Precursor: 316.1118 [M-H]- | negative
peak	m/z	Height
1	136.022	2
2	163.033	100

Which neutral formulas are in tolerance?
C11H19F4N3OS (+1.8 ppm), C9H22ClFN5O2P (+2.2 ppm), C16H19N3O2S (-2.3 ppm), C9H16FN9OS (+2.6 ppm), C16H16FN3O3 (+4.8 ppm); 24 CHNOPSFCl formulas within 5 ppm
From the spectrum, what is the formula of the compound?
C16H19N3O2S
Propose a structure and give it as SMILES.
CC(=O)N1CCC(C(=O)Nc2nc3c(C)cccc3s2)CC1
Which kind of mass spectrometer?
Orbitrap ID-X
CE:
60% (normalized)
